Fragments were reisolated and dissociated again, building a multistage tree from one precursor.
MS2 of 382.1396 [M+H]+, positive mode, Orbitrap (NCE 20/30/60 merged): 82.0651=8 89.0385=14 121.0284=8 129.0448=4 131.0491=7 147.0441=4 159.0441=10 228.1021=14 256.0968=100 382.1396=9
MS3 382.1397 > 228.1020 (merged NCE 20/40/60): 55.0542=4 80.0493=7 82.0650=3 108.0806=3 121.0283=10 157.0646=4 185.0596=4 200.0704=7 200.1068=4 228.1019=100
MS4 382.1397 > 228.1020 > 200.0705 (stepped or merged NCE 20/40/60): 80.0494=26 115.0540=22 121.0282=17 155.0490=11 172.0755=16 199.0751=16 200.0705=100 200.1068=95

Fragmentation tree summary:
C20H20N3O5+ -(C6H6N2O3)-> C14H14NO2+ -(C2H4)-> C12H10NO2+
1. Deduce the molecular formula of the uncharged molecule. C20H19N3O5
2. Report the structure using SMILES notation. COc1cncc(OC2CCCN(C(=O)c3cc(=O)c4ccccc4o3)C2)n1
